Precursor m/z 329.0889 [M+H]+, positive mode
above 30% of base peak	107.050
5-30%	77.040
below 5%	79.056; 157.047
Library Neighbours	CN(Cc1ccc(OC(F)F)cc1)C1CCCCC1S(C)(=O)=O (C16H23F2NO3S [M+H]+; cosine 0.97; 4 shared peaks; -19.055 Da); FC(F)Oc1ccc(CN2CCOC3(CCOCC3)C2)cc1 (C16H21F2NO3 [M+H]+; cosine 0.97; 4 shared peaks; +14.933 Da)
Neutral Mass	328.0806
Candidate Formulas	C13H14F2N4O2S (+3.3 ppm), C10H18FN2O7P (-5.9 ppm), C14H13N6O2P (-6.5 ppm), C15H13ClN6O (-7.1 ppm), C8H12F4N8S (-7.8 ppm); 81 CHNOPSFCl formulas within 10 ppm
Formula	C13H14F2N4O2S
Smiles	C(Sc1nnc(C)n1CC(N)=O)c1ccc(OC(F)F)cc1
Instrument	Bruker timsTOF Pro 2
Collision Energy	60 eV
Ccs	167.9
